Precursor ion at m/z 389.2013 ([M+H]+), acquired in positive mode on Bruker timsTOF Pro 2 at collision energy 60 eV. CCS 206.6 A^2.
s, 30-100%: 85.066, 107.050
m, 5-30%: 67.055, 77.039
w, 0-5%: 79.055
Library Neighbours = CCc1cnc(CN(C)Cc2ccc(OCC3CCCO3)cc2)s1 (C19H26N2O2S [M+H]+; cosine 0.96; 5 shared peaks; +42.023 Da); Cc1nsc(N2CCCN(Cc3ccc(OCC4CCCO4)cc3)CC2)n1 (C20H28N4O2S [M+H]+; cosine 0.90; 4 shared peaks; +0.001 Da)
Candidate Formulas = C20H34ClO3P (+1.6 ppm), C20H28N4O2S (+1.9 ppm), C18H30FN2O4P (+3.4 ppm); 85 CHNOPSFCl formulas within 10 ppm
Formula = C20H28N4O2S
Fragments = 107.050 C7H7O+, 85.066 C5H9O+, 77.039 C6H5+
Diagnostic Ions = 107.050 = hydroxybenzyl; 77.039 = phenyl
Smiles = CCc1nsc(N2CCN(Cc3ccc(OCC4CCCO4)cc3)CC2)n1
